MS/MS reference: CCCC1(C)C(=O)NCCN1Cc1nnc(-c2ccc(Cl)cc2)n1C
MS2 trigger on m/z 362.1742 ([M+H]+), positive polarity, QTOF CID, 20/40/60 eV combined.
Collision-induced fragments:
big peaks (> 30 %): [127.0869 / 140.1075 / 141.1390 / 169.1338 / 334.1791]
mid-size peaks (5–30 %): [69.0699 / 84.0807 / 97.0650 / 98.0966 / 99.0927 / 112.1124 / 194.0484 / 206.0476 / 362.1737]
small peaks (≤ 5 %): [110.0968]
